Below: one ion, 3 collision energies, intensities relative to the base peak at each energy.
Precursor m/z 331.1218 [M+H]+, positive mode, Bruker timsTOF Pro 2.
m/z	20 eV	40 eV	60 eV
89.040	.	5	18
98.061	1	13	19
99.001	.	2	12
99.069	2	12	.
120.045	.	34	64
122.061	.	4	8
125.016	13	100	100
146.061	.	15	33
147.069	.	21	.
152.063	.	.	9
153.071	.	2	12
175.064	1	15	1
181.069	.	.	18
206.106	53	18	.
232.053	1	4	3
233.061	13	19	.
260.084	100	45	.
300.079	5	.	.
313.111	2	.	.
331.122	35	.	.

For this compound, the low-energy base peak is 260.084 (C15H15ClNO+) and the high-energy base peak is 125.016 (C7H6Cl+).
1. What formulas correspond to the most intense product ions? 260.084 C15H15ClNO+, 233.061 C16H9O2+, 206.106 C11H14N2O2+, 153.071 C12H9+, 146.061 C9H8NO+, 125.016 C7H6Cl+, 120.045 C7H6NO+, 99.069 C5H9NO+
2. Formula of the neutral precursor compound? C18H19ClN2O2
3. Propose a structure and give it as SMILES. CN1CCC(Nc2ccccc2OCc2cccc(Cl)c2)C1=O
